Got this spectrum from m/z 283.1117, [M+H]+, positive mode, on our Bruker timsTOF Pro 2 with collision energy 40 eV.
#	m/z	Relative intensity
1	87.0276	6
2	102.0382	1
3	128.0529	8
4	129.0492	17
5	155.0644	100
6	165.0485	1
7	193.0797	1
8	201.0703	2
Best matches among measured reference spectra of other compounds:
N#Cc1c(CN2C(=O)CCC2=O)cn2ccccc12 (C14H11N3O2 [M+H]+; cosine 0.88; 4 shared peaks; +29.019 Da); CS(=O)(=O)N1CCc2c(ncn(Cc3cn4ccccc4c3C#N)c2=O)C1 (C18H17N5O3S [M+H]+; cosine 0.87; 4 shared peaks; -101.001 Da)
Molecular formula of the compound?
C13H18N2O3S
Annotate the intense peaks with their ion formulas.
155.0644 C7H11N2S+; 129.0492 C5H9N2S+
Functional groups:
ester, amide, thiazole
Top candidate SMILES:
Cc1nc(NC(=O)C(C)OC(=O)C2CCC2)sc1C
